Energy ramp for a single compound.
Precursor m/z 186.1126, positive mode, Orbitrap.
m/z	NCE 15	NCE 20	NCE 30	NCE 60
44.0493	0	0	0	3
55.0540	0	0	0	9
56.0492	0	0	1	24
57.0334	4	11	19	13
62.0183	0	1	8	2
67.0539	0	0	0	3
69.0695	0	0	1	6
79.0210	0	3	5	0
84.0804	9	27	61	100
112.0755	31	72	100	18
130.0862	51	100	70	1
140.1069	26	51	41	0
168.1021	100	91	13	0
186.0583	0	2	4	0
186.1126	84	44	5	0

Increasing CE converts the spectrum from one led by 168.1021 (C9H14NO2+) to one led by 84.0804 (C5H10N+).
Which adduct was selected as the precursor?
[M+H]+
Assign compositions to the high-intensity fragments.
168.1021 C9H14NO2+, 140.1069 C8H14NO+, 130.0862 C6H12NO2+, 112.0755 C6H10NO+, 84.0804 C5H10N+, 57.0334 C3H5O+, 56.0492 C3H6N+
Proposed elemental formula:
C9H15NO3
Assigned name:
1-propionylpiperidine-3-carboxylic acid
Elucidated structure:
CCC(=O)N1CCCC(C(=O)O)C1
